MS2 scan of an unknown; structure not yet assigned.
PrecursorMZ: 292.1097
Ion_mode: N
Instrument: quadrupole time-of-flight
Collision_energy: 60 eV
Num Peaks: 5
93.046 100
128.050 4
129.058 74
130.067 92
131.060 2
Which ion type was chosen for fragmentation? [M-H]-. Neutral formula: C17H15N3O2. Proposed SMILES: Cc1ccccc1-c1noc(C)c1C(=O)Nc1ccncc1.
